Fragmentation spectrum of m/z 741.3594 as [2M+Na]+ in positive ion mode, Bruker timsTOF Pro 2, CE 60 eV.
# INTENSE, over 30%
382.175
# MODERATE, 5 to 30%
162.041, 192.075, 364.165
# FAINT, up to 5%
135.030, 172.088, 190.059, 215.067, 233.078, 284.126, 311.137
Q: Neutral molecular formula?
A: C19H25N3O4
Q: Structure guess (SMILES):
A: Cc1cc(NC(=O)CN(C)C(=O)COc2ccc(C(C)(C)C)cc2)no1
